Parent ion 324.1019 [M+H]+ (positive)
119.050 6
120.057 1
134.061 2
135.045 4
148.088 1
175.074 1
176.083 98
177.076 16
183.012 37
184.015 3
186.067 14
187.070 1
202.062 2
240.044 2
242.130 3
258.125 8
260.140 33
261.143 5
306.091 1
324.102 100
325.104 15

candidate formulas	C7H14F5N7S (-1.6 ppm), C14H17N3O4S (+2.0 ppm), C11H15F6NO3 (-3.1 ppm), C10H16F2N5O3P (-3.9 ppm), C11H19Cl2N5O2 (+9.4 ppm); 65 CHNOPSFCl formulas within 10 ppm
formula	C14H17N3O4S
rdbe	8
smiles	CC(C)(C)c1nc(NS(=O)(=O)c2ccc3c(c2)CCO3)no1
instrument	Bruker timsTOF Pro 2
collision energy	20 eV
ccs	176.5
